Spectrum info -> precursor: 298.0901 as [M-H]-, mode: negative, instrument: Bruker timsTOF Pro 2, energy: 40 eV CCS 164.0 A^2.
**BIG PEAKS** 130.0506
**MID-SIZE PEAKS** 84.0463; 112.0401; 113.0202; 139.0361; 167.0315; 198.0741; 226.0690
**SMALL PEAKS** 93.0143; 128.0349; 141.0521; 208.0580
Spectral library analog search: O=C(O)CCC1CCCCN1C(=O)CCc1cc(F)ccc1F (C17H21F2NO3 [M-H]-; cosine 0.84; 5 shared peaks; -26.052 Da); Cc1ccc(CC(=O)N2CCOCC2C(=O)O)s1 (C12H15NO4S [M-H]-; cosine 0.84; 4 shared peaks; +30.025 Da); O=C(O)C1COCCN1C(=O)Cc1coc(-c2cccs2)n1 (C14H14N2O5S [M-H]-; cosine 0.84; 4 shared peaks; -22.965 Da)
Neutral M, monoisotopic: 299.0969
Based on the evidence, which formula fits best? C14H15F2NO4
Which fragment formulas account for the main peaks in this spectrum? 226.0690 C11H10F2NO2-; 167.0315 C9H5F2O-; 139.0361 C8H5F2-; 130.0506 C5H8NO3-; 113.0202 C6H3F2-
Give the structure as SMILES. O=C(O)C1CC(O)CN1C(=O)CCc1ccc(F)c(F)c1
Name: 1-[3-(3,4-difluorophenyl)propanoyl]-4-hydroxypyrrolidine-2-carboxylic acid
